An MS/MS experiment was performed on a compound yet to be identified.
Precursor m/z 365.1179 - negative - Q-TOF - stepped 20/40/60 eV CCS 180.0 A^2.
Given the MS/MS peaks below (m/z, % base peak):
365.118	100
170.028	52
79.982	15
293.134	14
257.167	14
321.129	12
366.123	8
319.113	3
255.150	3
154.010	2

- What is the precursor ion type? [M-H]-
- Neutral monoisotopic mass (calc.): 366.1249
- Proposed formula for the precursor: C17H21N2O5S-
- MS2 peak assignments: 321.129 C16H21N2O3S-; 319.113 C16H19N2O3S-; 293.134 C15H21N2O2S-; 170.028 C7H8NO2S-; 79.982 H2NO2S-
- m/z 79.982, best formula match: H2NO2S-
- What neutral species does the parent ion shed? CO2 (carbon dioxide) to 321.129, CH2O2 (formic acid (or H2O + CO)) to 319.113
- Chemical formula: C17H22N2O5S
- Hydrogen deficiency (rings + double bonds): 8
- Which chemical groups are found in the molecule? carboxylic acid, amide, sulfonamide, benzene ring, pyrrolidine
- Structure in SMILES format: Cc1cc(C(=O)N2C(C(=O)O)CC3CCCCC32)ccc1S(N)(=O)=O
